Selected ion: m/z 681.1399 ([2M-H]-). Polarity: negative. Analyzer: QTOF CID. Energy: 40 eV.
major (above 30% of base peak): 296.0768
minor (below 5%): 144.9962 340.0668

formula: C15H16FNO5S
fragments: 296.0768 C14H15FNO3S-
smiles: Cc1oc(C(=O)O)cc1S(=O)(=O)N(C)C(C)c1ccc(F)cc1
